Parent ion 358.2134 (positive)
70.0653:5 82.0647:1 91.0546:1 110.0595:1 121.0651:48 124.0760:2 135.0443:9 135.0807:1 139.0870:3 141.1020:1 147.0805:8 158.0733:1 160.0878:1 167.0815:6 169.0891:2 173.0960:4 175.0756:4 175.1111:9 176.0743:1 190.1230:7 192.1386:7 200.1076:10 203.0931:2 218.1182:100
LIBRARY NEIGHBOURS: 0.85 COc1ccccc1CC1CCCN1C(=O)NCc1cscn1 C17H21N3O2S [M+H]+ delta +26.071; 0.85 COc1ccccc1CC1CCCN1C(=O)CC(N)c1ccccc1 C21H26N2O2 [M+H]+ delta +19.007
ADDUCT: [M+H]+
CANDIDATE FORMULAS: C17H28FN3O4 (-0.7 ppm), C20H27N3O3 (+2.5 ppm), C12H32ClN7OS (-4.6 ppm), C18H26F3N3O (+9.3 ppm); 41 CHNOPSFCl formulas within 10 ppm
FORMULA: C20H27N3O3
PRECURSOR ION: C20H28N3O3+
FRAGMENTS: 218.1182 C13H16NO2+, 200.1076 C13H14NO+, 192.1386 C12H18NO+, 190.1230 C12H16NO+, 175.1111 C12H15O+, 167.0815 C8H11N2O2+, 147.0805 C10H11O+, 121.0651 C8H9O+
SMILES: COc1ccc(CC2CCCN2C(=O)NC2CCN(C3CC3)C2=O)cc1
INSTRUMENT: Bruker timsTOF Pro 2
COLLISION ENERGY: 40 eV
CCS: 182.1
